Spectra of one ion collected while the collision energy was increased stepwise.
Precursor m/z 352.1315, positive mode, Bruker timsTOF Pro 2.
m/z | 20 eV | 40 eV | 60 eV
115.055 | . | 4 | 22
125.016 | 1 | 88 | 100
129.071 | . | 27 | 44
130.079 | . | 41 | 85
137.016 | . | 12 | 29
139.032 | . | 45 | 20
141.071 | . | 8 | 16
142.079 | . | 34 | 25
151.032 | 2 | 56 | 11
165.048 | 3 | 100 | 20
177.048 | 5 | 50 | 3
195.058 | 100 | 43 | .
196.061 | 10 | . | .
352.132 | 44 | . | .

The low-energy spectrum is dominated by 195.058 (C11H12ClO+), the high-energy spectrum by 125.016 (C7H6Cl+).
Adduct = [M+H]+
Fragments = 195.058 C11H12ClO+, 177.048 C11H10Cl+, 165.048 C10H10Cl+, 151.032 C9H8Cl+, 142.079 C11H10+, 141.071 C11H9+, 139.032 C8H8Cl+, 137.016 C8H6Cl+
Formula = C18H22ClNO4
Smiles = O=C(O)C1CCN(C(=O)C2(c3cccc(Cl)c3)CCOCC2)CC1
